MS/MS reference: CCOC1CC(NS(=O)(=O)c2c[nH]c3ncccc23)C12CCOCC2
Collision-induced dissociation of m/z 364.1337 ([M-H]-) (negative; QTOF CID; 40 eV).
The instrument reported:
| m/z | rel. int. | ion |
|---|---|---|
| 116.0386 | 11 | C7H4N2- |
| 117.0459 | 100 | C7H5N2- |
| 132.0330 | 7 |  |
| 179.9999 | 13 | C7H4N2O2S- |
| 222.0352 | 3 |  |
| 364.1329 | 3 | C17H22N3O4S- |
